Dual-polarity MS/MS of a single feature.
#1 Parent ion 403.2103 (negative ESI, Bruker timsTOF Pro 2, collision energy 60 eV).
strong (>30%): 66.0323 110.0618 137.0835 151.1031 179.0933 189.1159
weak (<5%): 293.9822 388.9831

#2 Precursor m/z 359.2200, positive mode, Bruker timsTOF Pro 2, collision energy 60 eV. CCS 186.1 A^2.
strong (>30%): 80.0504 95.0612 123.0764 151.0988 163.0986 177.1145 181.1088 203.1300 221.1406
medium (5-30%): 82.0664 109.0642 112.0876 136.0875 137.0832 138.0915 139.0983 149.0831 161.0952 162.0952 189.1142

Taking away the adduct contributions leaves 358.2121 from 403.2103 as [M+HCOO]-, 358.2127 from 359.2200 as [M+H]+.
FORMULA: C18H26N6O2
FRAGMENTS: from the [M+H]+ precursor, 221.1406 C11H17N4O+; 203.1300 C11H15N4+; 163.0986 C8H11N4+; 151.0988 C7H11N4+; 95.0612 C5H7N2+
SMILES: CN(C)c1cc(N2CC(O)CC2CNC(=O)CCn2cccc2)ncn1
NAME: N-{[(2R,4R)-1-[6-(dimethylamino)pyrimidin-4-yl]-4-hydroxypyrrolidin-2-yl]methyl}-3-(1H-pyrrol-1-yl)propanamide
